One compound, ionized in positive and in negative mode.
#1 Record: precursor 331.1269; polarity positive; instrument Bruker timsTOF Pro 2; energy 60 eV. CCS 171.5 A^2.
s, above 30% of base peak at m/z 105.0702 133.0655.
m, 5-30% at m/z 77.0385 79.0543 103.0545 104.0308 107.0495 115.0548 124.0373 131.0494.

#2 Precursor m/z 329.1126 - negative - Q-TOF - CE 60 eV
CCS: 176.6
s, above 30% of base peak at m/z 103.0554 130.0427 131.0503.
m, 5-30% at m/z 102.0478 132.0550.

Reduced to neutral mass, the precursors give 330.1196 from 331.1269 as [M+H]+, 330.1199 from 329.1126 as [M-H]-.
Molecular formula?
C15H17F3N2O3
Assign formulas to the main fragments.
from the [M-H]- precursor, 131.0503 C9H7O-; 130.0427 C9H6O-; 103.0554 C8H7-; 102.0478 C8H6-
What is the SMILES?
C1(OC)(C(F)(F)F)CN(C(=O)NC2CCc3c(O)cccc32)C1
Proposed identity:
N-(4-hydroxy-2,3-dihydro-1H-inden-1-yl)-3-methoxy-3-(trifluoromethyl)azetidine-1-carboxamide
